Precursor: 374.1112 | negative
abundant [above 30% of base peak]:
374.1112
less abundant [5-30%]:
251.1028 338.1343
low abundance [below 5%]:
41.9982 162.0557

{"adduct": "[M+Cl]-", "candidate_formulas": "C10H21F4N3O5 (+0.2 ppm), C14H16F3N7 (-0.4 ppm), C15H21N3O6 (-3.6 ppm); 23 CHNOPSFCl formulas within 5 ppm", "formula": "C15H21N3O6", "rdbe": "7", "groups": "amide, alcohol, benzene ring", "name": "LM 22A4", "smiles": "O=C(NCCO)c1cc(C(=O)NCCO)cc(C(=O)NCCO)c1", "instrument": "Orbitrap ID-X, MSn scans merged into one pseudo-MS2", "collision_energy": "stepped or merged NCE 20/30/40/60"}
